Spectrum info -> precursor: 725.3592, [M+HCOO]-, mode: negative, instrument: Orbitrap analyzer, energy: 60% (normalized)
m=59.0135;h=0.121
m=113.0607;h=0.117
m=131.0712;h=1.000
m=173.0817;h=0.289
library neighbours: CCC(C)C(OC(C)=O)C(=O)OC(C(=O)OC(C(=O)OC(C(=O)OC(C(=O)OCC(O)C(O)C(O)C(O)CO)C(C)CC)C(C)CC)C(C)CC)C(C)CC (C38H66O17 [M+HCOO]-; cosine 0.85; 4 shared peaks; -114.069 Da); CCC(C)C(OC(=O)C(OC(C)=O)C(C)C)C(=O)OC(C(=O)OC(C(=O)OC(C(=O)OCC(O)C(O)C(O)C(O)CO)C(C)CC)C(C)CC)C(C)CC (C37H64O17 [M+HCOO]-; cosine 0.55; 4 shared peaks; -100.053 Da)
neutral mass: 680.3619
formula: C32H56O15
fragments: 173.0817 C8H13O4-, 131.0712 C6H11O3-, 113.0607 C6H9O2-, 59.0135 C2H3O2-
class: Peptidomimetics / Depsipeptides
smiles: O(C(C)=O)C(C(=O)OC(C(=O)OC(C(=O)OC(C(=O)OCC(O)C(O)C(O)C(O)CO)C(C)CC)C(C)CC)C(C)CC)C(C)CC
